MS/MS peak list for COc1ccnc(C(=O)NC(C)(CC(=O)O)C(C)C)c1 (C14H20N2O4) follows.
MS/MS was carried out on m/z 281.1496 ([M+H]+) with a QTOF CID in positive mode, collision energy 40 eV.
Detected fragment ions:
S (above 30% of base peak): m/z 108.0452 [C6H6NO+]
M (5-30%): m/z 136.0399 [C7H6NO2+]; 153.0668 [C7H9N2O2+]
W (below 5%): m/z 83.0862 [C6H11+]; 87.0814 [C5H11O+]; 93.0217 [C5H3NO+]; 111.0809 [C7H11O+]; 126.0556 [C6H8NO2+]; 135.0559 [C7H7N2O+]
CCS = 164.0
